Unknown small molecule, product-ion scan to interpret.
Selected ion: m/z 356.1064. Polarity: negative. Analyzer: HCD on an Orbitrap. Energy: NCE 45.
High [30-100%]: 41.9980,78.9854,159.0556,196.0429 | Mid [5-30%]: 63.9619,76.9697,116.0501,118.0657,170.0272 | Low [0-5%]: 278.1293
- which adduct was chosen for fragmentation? [M-H]-
- Suggest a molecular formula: C18H19N3O3S
- Structure, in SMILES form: O=C(NC(C)c1ccccc1NS(C)(=O)=O)c1cccc(CC#N)c1
